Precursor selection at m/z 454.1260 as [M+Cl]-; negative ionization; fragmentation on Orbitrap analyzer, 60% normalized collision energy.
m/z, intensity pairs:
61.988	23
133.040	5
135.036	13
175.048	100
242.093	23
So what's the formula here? C20H20F3N5O2. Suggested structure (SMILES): CN(c1ncccc1C(F)(F)F)C1CCCN(C(=O)c2cc(-c3ccco3)[nH]n2)C1.
